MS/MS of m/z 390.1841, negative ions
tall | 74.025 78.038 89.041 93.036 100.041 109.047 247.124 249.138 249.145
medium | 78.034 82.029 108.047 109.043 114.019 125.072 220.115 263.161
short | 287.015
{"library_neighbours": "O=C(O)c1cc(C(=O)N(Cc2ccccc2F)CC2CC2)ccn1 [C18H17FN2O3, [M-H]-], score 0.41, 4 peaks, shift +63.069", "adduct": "[M-H]-", "neutral_mass": "391.1907", "formula": "C20H26FN3O4", "smiles": "Cc1ccc(CNC(=O)C2CCN(C(=O)CN3CCOCC3=O)CC2)cc1F", "name": "N-[(3-fluoro-4-methylphenyl)methyl]-1-[2-(3-oxomorpholin-4-yl)acetyl]piperidine-4-carboxamide", "instrument": "Bruker timsTOF Pro 2", "collision_energy": "60 eV", "ccs": "197.0"}
